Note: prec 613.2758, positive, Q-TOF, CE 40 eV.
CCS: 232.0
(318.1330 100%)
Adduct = [2M+Na]+
Formula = C16H17N5O
Fragments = 318.1330 C16H17N5NaO+
